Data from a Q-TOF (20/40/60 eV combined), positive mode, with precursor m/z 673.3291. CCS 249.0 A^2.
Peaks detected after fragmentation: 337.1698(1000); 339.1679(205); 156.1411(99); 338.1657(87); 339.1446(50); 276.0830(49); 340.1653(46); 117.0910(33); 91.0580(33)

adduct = [2M+H]+
neutral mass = 336.1605
formula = C18H25ClN2O2
smiles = C(=O)(NCCc1ccccc1Cl)N1CC(COC)(C2CCC2)C1
